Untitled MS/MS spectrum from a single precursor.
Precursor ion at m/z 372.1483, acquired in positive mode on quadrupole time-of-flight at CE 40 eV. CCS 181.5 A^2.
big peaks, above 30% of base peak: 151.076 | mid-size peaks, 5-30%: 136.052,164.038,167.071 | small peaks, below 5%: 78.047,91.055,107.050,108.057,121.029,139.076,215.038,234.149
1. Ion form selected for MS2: [M+H]+
2. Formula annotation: C17H25NO6S
3. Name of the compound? ethyl 1-(4,5-dimethoxy-2-methylbenzenesulfonyl)piperidine-2-carboxylate
4. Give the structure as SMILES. CCOC(=O)C1CCCCN1S(=O)(=O)c1cc(OC)c(OC)cc1C
